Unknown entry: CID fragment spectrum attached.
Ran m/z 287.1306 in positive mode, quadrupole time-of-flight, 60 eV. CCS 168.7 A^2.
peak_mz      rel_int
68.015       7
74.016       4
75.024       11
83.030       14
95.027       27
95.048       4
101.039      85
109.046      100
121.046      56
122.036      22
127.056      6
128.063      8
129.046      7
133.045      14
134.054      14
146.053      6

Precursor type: [M+H]+
Predicted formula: C15H15FN4O
Predicted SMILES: Nc1ncncc1C(=O)NCC1(c2ccc(F)cc2)CC1
